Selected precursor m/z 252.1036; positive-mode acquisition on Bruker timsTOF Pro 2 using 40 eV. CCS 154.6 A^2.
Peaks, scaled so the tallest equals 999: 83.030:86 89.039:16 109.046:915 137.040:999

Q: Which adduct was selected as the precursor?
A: [M+H]+
Q: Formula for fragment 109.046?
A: C7H6F+
Q: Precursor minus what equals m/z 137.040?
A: C5H9NO2
Q: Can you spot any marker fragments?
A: 109.046 = fluorobenzyl
Q: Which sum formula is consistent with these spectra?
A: C13H14FNO3
Q: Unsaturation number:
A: 7
Q: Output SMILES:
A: C(=O)(NC1(C(=O)O)CCC1)c1ccc(C)c(F)c1
